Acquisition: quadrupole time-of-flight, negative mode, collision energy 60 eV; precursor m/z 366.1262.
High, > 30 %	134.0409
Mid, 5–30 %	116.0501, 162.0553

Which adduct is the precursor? [M-H]-
Formula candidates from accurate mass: C11H20F2N7O3P (+0.4 ppm), C20H18FN3O3 (+0.7 ppm), C16H17N9S (+1.9 ppm), C17H19F2N3O4 (-2.4 ppm), C11H24ClF2N3O6 (+3.6 ppm); 89 CHNOPSFCl formulas within 10 ppm
Identify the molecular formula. C20H18FN3O3
Hydrogen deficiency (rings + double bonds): 13
Structure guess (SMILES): CC(NC(=O)c1cc2cc(F)ccc2[nH]1)c1cccc(N2CCOC2=O)c1
Identity: 5-fluoro-N-{1-[3-(2-oxo-1,3-oxazolidin-3-yl)phenyl]ethyl}-1H-indole-2-carboxamide
